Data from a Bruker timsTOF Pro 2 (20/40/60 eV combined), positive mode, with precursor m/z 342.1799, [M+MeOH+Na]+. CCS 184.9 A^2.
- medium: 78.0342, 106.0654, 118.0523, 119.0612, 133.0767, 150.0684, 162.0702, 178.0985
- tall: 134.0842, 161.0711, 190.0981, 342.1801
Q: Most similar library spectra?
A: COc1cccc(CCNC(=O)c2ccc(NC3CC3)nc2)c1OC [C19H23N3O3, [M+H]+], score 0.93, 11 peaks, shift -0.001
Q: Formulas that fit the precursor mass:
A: C11H24F3N3S (+0.6 ppm), C16H21N3O2 (+3.8 ppm), C10H23F2N3O4 (-4.2 ppm); 16 CHNOPSFCl formulas within 10 ppm
Q: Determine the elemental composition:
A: C16H21N3O2
Q: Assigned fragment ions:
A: 190.0981 C10H12N3O+; 161.0711 C9H9N2O+; 133.0767 C8H9N2+; 119.0612 C7H7N2+; 118.0523 C7H6N2+; 78.0342 C5H4N+
Q: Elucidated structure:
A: CCN(CC(=O)NC(C)(C)C)C(=O)c1cccc(C#N)c1
